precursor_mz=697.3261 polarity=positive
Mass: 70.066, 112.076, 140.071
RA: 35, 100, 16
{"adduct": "[2M+H]+", "formula": "C20H20N4O2", "fragments": "140.071 C7H10NO2+, 112.076 C6H10NO+, 70.066 C4H8N+", "diagnostic_ions": "70.066 = pyrrolinium (proline/pyrrolidine immonium)", "rdbe": "13", "smiles": "CC(=O)N1CCCC1C(=O)Nc1ccc(-n2ncc3ccccc32)cc1", "instrument": "Bruker timsTOF Pro 2", "collision_energy": "60 eV", "ccs": "268.8"}
